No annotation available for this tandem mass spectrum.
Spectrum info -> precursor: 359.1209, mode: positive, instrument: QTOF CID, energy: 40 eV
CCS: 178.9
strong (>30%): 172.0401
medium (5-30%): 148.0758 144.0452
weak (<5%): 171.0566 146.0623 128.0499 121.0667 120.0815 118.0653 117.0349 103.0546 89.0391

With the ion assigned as [M+H]+, the free molecule has mass 359.1209 - 1.0073 = 358.1136.
100 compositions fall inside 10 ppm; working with C19H16F2N2O3 (+2.0 ppm; RDBE 12).
Major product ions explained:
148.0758 C9H10NO+, loss of C10H7F2NO2
89.0391 C7H5+, loss of C12H12F2N2O3
The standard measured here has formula C19H16F2N2O3 and structure c1cccc(OC(F)F)c1CCNC(=O)c1c[nH]c(=O)c2ccccc12.
